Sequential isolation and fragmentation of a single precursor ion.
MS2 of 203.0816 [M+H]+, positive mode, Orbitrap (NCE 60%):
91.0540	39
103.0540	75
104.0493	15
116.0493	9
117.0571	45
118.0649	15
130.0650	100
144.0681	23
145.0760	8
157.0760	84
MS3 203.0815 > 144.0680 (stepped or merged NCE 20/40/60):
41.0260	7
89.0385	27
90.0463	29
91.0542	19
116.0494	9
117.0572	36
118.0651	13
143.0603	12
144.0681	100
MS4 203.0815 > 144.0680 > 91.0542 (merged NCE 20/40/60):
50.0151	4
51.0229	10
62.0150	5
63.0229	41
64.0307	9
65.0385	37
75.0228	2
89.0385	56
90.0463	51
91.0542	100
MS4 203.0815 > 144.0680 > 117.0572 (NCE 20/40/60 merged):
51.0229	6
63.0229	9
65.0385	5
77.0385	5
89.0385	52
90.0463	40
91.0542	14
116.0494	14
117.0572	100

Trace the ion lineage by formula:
C11H11N2O2+ -(C2H3O2)-> C9H8N2+ -(CHN)-> C8H7N+
{"formula": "C11H10N2O2", "smiles": "O=C(O)Cn1cncc1-c1ccccc1"}
